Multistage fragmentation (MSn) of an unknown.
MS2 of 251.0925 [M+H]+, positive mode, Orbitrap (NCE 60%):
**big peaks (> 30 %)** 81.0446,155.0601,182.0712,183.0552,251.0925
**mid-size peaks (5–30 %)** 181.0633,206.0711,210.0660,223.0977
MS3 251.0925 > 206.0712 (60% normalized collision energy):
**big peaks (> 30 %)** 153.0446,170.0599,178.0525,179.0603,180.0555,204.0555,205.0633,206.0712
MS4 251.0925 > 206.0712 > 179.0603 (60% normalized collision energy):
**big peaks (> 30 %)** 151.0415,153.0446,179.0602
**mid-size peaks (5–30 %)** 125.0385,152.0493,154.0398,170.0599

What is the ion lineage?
C14H11N4O+ -(CH3NO)-> C13H8N3+ -(CHN)-> C12H7N2+
Q: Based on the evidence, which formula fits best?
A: C14H10N4O
Q: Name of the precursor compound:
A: Olprinone
Q: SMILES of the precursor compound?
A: Cc1[nH]c(=O)c(C#N)cc1-c1ccc2nccn2c1
